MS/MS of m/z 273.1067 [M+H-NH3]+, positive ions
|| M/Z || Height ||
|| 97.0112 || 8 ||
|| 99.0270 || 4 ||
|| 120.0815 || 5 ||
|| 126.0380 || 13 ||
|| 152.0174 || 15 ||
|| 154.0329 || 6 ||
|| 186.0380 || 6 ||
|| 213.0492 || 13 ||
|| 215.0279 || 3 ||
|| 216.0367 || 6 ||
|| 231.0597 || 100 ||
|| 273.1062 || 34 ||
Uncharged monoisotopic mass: 289.1249. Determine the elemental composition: C15H19N3OS. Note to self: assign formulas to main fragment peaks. 231.0597 C12H11N2OS+, 216.0367 C11H8N2OS+, 213.0492 C12H9N2S+, 154.0329 C7H8NOS+, 152.0174 C7H6NOS+, 126.0380 C6H8NS+, 120.0815 C8H10N+, 97.0112 C5H5S+. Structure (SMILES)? Cc1cc(CN)cc(NC(=O)c2ncsc2C(C)C)c1. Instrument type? Bruker timsTOF Pro 2. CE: 20/40/60 eV combined.
